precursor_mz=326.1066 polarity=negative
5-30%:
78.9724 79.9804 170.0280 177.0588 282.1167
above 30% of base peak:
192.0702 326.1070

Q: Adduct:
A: [M-H]-
Q: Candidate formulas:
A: C15H21NO5S (-0.5 ppm), C10H22ClN5O3S (+2.1 ppm), C13H20F3NO3S (+7.0 ppm), C19H21NS2 (+7.1 ppm); 49 CHNOPSFCl formulas within 10 ppm
Q: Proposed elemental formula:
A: C15H21NO5S
Q: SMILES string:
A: O=C(O)c1ccc(CNS(=O)(=O)CCC2CCOCC2)cc1
Q: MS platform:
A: Bruker timsTOF Pro 2
Q: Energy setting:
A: 20/40/60 eV combined
Q: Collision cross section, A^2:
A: 196.6
